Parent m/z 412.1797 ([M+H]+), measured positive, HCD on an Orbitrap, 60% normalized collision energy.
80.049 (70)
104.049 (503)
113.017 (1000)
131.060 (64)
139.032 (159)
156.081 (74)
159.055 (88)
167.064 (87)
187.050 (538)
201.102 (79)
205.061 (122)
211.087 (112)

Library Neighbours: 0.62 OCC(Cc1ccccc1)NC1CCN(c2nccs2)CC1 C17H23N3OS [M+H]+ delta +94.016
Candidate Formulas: C21H25N5O2S (-1.1 ppm), C14H28F3NO9 (+2.0 ppm), C10H27F2N7O6S (+3.1 ppm); 57 CHNOPSFCl formulas within 5 ppm
Formula: C21H25N5O2S
Smiles: n1c(C(=O)NC2CCN(c3nccs3)CC2)c(OCCC)cn1-c1ccccc1
Name: 1-phenyl-4-propoxy-N-[1-(1,3-thiazol-2-yl)piperidin-4-yl]-1H-pyrazole-3-carboxamide
